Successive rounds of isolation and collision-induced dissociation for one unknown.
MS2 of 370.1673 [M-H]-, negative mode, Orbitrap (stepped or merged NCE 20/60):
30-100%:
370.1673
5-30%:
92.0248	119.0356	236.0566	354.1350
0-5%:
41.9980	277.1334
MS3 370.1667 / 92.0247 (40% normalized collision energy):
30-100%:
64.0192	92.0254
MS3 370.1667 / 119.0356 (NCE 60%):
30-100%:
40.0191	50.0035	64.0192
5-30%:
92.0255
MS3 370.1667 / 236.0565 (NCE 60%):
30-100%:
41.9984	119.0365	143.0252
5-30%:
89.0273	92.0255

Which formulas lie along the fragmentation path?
C22H20N5O-, minus C17H17NO gives C5H3N4-
C22H20N5O-, minus C10H14 gives C12H6N5O-
- What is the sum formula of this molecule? C22H21N5O
- Any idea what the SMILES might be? n1cn2nc(-c3cccc(NC(=O)c4ccc(C(C)(C)C)cc4)c3)ccc2n1
